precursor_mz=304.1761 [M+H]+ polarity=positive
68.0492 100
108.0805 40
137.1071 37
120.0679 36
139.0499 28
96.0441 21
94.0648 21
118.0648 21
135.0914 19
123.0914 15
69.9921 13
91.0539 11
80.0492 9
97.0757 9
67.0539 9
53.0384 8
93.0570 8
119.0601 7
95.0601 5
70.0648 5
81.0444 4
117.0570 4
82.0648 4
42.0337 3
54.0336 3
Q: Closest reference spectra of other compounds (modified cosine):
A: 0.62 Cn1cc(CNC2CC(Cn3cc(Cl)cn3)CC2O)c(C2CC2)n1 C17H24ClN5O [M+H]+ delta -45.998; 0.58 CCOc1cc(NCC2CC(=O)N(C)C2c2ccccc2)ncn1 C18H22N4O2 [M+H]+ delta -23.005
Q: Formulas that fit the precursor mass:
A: C12H25ClF3N3 (-0.3 ppm), C15H29NOS2 (-0.8 ppm), C10H21F4N5O (+2.0 ppm), C14H25NO6 (+2.1 ppm), C15H21N5O2 (-2.3 ppm); 7 CHNOPSFCl formulas within 5 ppm
Q: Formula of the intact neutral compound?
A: C15H21N5O2
Q: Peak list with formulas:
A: 137.1071 C8H13N2+, 120.0679 C7H8N2+, 68.0492 C4H6N+
Q: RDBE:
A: 8
Q: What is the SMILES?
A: Cc1nc(NC(=O)N(C)Cc2cnc(C(C)C)nc2)oc1C
Q: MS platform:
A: Orbitrap ID-X
Q: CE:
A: 60% (normalized)
